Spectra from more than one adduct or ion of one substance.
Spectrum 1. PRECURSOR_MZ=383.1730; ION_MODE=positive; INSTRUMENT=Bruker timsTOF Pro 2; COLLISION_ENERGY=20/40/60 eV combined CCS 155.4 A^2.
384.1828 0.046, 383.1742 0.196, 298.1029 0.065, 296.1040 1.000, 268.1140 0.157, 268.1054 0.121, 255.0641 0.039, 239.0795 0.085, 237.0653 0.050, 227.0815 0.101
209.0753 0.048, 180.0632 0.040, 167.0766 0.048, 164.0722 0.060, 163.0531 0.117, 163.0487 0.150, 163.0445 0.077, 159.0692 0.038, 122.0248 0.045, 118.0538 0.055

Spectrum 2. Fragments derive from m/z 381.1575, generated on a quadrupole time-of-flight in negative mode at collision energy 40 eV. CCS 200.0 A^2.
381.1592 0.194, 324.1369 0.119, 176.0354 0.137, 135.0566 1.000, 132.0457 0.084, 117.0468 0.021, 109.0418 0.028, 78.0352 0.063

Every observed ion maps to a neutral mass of 382.1657 from 383.1730 as [M+H]+, 382.1648 from 381.1575 as [M-H]-.
{"formula": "C20H22N4O4", "fragments": "from the [M-H]- precursor, 324.1369 C18H18N3O3-, 135.0566 C7H7N2O-, 132.0457 C8H6NO-, 78.0352 C5H4N-", "smiles": "CNC(=O)c1ccc(C(=O)Nc2ccc(C)c(C(=O)N3CCOCC3)c2)cn1"}
